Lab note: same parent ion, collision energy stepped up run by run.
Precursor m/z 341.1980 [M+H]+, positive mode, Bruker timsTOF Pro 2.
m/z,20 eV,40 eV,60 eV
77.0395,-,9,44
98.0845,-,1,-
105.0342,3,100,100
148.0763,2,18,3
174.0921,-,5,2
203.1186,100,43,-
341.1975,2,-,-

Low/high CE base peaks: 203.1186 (C12H15N2O+) / 105.0342 (C7H5O+).
Question: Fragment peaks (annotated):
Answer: 203.1186 C12H15N2O+, 148.0763 C9H10NO+, 105.0342 C7H5O+, 77.0395 C6H5+
Question: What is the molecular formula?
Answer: C19H24N4O2
Question: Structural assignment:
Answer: O=C(c1ccccc1)N1CCN(Cc2nc(C3CCCC3)no2)CC1
